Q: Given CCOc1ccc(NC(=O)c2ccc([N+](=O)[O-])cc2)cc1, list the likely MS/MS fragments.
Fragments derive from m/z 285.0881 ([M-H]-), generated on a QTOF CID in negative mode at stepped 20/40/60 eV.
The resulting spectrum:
78.0358|0.08 <C5H4N->
106.0305|0.09 <C6H4NO->
122.0252|0.04 <C6H4NO2->
134.0251|0.55 <C7H4NO2->
255.0424|0.03 <C13H7N2O4->
256.0495|1.00 <C13H8N2O4->
285.0886|0.24 <C15H13N2O4->
